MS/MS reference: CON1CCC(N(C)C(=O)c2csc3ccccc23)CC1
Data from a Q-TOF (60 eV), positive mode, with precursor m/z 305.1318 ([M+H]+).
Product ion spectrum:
#1 89.0385/100
#2 133.0109/100 (C8H5S+)
#3 161.0061/66 (C9H5OS+)
#4 82.0651/10 (C5H8N+)
#5 80.0493/3 (C5H6N+)
